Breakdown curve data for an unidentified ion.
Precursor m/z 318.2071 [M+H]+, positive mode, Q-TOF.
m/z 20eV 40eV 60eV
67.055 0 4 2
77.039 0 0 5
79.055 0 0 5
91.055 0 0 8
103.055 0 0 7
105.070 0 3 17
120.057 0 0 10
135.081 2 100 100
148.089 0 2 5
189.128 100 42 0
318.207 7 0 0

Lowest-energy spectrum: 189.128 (C13H17O+) on top. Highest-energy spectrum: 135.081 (C9H11O+) on top.
Which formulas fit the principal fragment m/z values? 189.128 C13H17O+; 135.081 C9H11O+; 105.070 C8H9+
Molecular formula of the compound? C19H27NO3
Structure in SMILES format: COc1cc(C2(C(=O)NC3CCOCC3)CCCC2)ccc1C
